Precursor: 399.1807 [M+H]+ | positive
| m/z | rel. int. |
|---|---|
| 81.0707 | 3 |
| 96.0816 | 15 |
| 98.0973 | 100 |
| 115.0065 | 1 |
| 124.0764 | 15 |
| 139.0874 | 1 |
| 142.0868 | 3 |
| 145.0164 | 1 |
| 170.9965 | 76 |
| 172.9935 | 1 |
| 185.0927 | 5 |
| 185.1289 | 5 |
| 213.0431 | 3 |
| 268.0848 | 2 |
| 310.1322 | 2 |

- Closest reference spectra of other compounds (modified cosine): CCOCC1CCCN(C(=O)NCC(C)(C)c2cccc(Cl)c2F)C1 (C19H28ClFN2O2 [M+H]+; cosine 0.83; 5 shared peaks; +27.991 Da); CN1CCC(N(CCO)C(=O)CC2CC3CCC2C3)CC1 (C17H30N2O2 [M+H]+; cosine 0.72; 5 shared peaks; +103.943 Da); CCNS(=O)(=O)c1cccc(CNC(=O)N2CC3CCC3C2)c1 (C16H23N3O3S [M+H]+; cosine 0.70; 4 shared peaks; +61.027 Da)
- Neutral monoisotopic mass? 398.1721
- Which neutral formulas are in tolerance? C11H26F4N6O3S (+2.8 ppm), C18H27ClN4O4 (+3.4 ppm), C12H27F4N4O4P (+7.1 ppm), C11H23F5N6O4 (+8.4 ppm), C16H26ClF3N4O2 (+9.5 ppm); 105 CHNOPSFCl formulas within 10 ppm
- What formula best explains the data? C18H27ClN4O4
- Which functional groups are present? carboxylic acid, tertiary amine, urea, pyridine, aryl chloride
- Structural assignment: CC(C)Oc1ncc(Cl)cc1NC(=O)N1CCCC(N(C)CC(=O)O)CC1
- Instrument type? Bruker timsTOF Pro 2
- Collision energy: 40 eV
- CCS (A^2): 194.3
